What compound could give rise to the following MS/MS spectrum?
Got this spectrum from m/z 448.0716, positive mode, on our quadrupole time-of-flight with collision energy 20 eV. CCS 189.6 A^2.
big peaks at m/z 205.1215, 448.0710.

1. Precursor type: [M+H]+
2. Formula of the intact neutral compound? C18H17ClF3N3O3S
3. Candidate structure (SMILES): NC(=O)c1ccc(N2CCCC2)c(NS(=O)(=O)c2ccc(Cl)c(C(F)(F)F)c2)c1
4. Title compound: 3-[4-chloro-3-(trifluoromethyl)benzenesulfonamido]-4-(pyrrolidin-1-yl)benzamide
